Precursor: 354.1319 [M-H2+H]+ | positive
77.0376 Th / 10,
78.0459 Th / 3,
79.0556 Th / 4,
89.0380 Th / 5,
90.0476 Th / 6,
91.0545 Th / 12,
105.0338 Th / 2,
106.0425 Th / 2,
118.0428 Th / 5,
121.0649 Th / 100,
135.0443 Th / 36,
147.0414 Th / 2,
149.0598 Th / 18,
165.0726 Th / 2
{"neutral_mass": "355.1420", "formula": "C20H21NO5", "precursor_ion": "C20H20NO5+", "smiles": "COC(=O)c1ccc(CN(C)C(=O)CCc2ccc3c(c2)OCO3)cc1", "instrument": "Bruker timsTOF Pro 2", "collision_energy": "60 eV", "ccs": "192.8"}
